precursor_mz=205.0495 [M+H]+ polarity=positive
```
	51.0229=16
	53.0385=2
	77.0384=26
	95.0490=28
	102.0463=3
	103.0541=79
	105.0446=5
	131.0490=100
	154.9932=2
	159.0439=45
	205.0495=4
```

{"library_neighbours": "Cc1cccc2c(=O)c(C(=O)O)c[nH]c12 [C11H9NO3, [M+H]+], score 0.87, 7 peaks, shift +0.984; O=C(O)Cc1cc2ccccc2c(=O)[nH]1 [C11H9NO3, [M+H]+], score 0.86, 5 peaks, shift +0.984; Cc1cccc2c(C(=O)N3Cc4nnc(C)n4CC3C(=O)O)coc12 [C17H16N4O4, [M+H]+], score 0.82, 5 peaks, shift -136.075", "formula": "C11H8O4", "precursor_ion": "C11H9O4+", "smiles": "c1c(CC(=O)O)oc(=O)c2ccccc12", "instrument": "Orbitrap ID-X, MSn scans merged into one pseudo-MS2", "collision_energy": "merged NCE 15/20/40/60"}
